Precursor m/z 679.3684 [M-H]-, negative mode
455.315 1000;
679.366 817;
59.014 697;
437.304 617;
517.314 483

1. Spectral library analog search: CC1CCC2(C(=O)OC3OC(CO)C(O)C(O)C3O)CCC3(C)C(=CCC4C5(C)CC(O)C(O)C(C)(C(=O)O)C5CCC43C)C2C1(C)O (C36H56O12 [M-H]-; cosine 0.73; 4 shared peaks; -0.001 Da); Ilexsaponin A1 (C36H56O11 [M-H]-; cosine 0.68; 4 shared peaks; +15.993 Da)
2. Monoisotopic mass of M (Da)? 680.3772
3. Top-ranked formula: C36H56O12
4. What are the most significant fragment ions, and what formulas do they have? 517.314 C30H45O7-, 455.315 C29H43O4-, 437.304 C29H41O3-, 59.014 C2H3O2-
5. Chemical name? Bartogenic acid 28-O-b-D-glucopyranosyl
6. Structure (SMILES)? CC1(C)CCC2(C(=O)OC3OC(CO)C(O)C(O)C3O)CCC3(C)C(=CCC4C5(C)CC(O)C(O)C(C)(C(=O)O)C5CCC43C)C2C1O
7. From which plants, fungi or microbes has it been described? Quercus robur, Barringtonia acutangula
8. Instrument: Orbitrap ID-X
9. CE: merged NCE 20/45/60
